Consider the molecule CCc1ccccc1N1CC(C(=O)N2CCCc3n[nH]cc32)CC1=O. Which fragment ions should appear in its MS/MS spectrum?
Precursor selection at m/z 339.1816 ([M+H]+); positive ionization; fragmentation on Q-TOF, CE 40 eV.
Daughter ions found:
118.0658 7
119.0734 47
124.0874 9
134.0970 100
178.0980 50
206.0929 6
CCS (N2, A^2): 184.2
